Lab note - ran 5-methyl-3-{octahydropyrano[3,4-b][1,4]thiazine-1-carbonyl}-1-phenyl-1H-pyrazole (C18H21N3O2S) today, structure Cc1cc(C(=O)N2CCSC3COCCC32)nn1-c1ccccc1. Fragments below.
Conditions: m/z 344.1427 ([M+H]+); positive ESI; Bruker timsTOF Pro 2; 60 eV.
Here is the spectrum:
m/z	Int.	label
83.0494	18	C5H7O+
89.0387	51
116.0499	63	C8H6N+
130.0653	32
142.0530	27	C9H6N2+
144.0449	22
157.0761	27	C10H9N2+
185.0711	100	C11H9N2O+
Collision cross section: 181.9
